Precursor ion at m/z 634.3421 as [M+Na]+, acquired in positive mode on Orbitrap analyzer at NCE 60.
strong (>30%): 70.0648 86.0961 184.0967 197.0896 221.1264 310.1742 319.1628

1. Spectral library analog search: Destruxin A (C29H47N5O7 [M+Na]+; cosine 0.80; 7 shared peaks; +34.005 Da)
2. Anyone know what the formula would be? C29H49N5O9
3. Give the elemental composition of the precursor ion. C29H49N5NaO9+
4. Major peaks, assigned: 86.0961 C5H12N+; 70.0648 C4H8N+
5. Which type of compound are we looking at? Organic acids and derivatives > Peptidomimetics > Depsipeptides
6. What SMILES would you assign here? CCC(C)C1NC(=O)C2CCCN2C(=O)C(CC(O)CO)OC(=O)CCNC(=O)C(C)N(C)C(=O)C(C(C)C)N(C)C1=O
7. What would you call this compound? Destruxin Ed1
8. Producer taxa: Metarhizium anisopliae
